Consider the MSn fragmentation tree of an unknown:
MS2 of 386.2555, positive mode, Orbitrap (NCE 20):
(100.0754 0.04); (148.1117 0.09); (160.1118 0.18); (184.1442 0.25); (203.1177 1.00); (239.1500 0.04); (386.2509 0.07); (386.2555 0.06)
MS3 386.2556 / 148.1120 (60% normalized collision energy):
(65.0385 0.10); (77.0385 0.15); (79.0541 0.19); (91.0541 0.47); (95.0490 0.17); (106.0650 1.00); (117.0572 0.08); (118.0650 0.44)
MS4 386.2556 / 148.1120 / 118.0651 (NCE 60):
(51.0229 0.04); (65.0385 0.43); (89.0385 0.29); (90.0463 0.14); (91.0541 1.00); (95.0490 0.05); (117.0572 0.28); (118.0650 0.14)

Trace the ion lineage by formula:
C21H32N5O2+, minus C11H18N4O2 gives C10H14N+, minus C2H6 gives C8H8N+
{"adduct": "[M+H]+", "formula": "C21H31N5O2", "smiles": "O=C(NCc1ccccc1N1CCCC1)N1CCN(C(=O)N2CCCC2)CC1"}
